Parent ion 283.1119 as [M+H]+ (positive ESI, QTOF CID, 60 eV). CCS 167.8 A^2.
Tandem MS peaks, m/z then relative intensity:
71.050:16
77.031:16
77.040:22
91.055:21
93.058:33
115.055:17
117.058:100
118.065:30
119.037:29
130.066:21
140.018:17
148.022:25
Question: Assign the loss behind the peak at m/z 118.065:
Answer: C5H11NO3S
Question: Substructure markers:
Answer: 77.040 = phenyl
Question: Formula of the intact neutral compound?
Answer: C13H18N2O3S
Question: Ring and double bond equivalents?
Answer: 6
Question: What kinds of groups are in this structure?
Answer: amide; benzene ring
Question: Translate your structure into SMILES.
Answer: CN=S(C)(=O)c1cccc(NC(=O)C2CCCO2)c1
